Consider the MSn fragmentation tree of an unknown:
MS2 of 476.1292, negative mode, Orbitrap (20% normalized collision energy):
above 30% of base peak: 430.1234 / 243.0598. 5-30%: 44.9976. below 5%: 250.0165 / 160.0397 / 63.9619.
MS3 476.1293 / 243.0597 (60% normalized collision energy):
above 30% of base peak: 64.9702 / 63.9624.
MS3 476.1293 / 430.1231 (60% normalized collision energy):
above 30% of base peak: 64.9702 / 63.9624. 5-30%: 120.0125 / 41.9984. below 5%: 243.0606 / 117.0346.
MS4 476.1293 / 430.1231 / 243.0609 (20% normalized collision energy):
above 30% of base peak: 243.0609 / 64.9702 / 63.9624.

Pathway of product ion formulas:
C22H23FN3O6S-, minus CH2O2 gives C21H21FN3O4S-, minus C11H9NO2 gives C10H12FN2O2S-
{"adduct": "[M+HCOO]-", "formula": "C21H22FN3O4S", "smiles": "C(CNC(=O)c1cc2ccccc2o1)S(=O)(=O)N1CCN(c2ccccc2F)CC1"}
